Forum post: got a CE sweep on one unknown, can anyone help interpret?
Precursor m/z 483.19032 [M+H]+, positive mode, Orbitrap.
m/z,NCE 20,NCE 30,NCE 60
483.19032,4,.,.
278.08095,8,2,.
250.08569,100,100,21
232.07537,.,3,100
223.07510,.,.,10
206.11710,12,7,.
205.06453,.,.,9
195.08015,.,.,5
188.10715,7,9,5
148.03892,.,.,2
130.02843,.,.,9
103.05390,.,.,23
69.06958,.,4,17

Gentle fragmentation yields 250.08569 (C16H12NO2+) as the main ion, while stronger fragmentation makes 232.07537 (C16H10NO+) the main ion.
fragments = 250.08569 C16H12NO2+; 232.07537 C16H10NO+; 206.11710 C12H16NO2+; 103.05390 C8H7+; 69.06958 C5H9+
formula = C29H26N2O5
name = 4,4-dimethyl-2-oxo-1-phenyl-3-pyrrolidinyl 2-(1,3-dioxo-1,3-dihydro-2H-isoindol-2-yl)-3-phenylpropanoate
smiles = CC1(C)CN(c2ccccc2)C(=O)C1OC(=O)C(Cc1ccccc1)N1C(=O)c2ccccc2C1=O
